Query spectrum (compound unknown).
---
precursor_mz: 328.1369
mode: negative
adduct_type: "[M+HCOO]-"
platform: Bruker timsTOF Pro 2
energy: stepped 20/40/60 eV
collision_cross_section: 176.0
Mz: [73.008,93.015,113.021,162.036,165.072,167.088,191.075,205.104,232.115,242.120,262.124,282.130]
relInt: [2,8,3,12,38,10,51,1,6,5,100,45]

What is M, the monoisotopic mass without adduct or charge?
283.1384
Annotated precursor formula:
C16H20F2NO4-
Annotated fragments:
282.130 C15H18F2NO2-, 262.124 C15H17FNO2-, 232.115 C14H15FNO-, 191.075 C11H10FNO-, 162.036 C9H5FNO-, 113.021 C6H3F2-
How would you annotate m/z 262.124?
C15H17FNO2-
What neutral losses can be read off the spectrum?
CH2O2 (formic acid from the adduct) to 282.130
What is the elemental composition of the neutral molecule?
C15H19F2NO2
Calc. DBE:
6
Please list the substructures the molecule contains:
amide; benzene ring; aryl fluoride
Structure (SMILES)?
CCCC(NC(=O)C1CCOC1)c1ccc(F)cc1F
